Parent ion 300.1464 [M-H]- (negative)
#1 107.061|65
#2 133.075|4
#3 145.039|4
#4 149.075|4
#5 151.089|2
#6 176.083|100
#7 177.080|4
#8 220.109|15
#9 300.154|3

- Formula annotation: C15H19N5O2
- Identify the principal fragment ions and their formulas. 220.109 C11H14N3O2-; 176.083 C9H10N3O-; 145.039 C8H5N2O-; 107.061 C6H7N2-
- Total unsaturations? 9
- functional_groups: amide, imidazole, pyrazole
- Tentative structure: CC1Cc2c(C(=O)N3CCn4cncc4C3)n[nH]c2C(C)O1
- Which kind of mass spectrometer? Bruker timsTOF Pro 2
- Collision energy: 40 eV
- CCS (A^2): 189.8
